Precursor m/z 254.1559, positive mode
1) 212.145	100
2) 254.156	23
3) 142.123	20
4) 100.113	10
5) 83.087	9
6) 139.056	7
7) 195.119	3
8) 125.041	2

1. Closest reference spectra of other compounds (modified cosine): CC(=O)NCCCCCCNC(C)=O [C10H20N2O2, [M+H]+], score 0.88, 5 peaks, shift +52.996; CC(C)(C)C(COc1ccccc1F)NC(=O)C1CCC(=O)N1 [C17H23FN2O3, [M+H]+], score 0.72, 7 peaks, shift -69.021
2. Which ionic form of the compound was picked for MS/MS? [M+H]+
3. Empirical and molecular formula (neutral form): C14H20FNO2
4. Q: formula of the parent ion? C14H21FNO2+
5. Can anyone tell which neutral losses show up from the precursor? C2H2O (ketene) to 212.145
6. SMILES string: c1(F)ccccc1OCC(NC(C)=O)C(C)(C)C
7. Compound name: N-[1-(2-fluorophenoxy)-3,3-dimethylbutan-2-yl]acetamide
8. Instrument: Bruker timsTOF Pro 2
9. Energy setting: 20 eV
10. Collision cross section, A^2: 159.3
